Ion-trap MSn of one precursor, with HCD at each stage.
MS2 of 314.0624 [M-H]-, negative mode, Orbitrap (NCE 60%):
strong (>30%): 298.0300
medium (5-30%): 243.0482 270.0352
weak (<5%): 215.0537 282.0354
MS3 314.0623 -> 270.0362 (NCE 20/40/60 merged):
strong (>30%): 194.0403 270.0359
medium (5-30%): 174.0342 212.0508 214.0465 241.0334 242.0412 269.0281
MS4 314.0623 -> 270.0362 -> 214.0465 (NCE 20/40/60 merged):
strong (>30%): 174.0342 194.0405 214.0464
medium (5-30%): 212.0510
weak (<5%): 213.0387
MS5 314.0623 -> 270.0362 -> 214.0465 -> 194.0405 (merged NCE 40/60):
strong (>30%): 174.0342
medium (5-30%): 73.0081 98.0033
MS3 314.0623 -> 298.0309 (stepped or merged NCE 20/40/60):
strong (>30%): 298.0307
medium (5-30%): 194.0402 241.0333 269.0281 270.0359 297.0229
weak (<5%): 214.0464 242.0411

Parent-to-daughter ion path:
C17H10F2NO3- -(C2H4O)-> C15H6F2NO2- -(C2O2)-> C13H6F2N- -(FH)-> C13H5FN-
C17H10F2NO3- -(CH4)-> C16H6F2NO3-
Q: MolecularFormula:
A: C17H11F2NO3
Q: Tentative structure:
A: COc1ccc(C(=O)c2c[nH]c3cc(F)c(F)cc3c2=O)cc1
